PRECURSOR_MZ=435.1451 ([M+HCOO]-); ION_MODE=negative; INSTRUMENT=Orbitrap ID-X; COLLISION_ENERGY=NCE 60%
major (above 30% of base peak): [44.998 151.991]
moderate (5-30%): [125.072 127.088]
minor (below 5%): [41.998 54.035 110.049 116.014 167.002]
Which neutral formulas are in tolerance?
C15H24F2N6S2 (-0.8 ppm), C12H23ClN10OS (+0.9 ppm), C10H16F6N10 (+1.4 ppm), C19H23ClN4O3 (+2.6 ppm), C15H27ClF3N2O2P (+4.7 ppm); 70 CHNOPSFCl formulas within 5 ppm
What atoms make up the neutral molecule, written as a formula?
C19H23ClN4O3
Double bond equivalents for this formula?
10
Putative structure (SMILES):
CN(CC(=O)NC1CC1)C(=O)C1CCN(c2noc3ccc(Cl)cc23)CC1
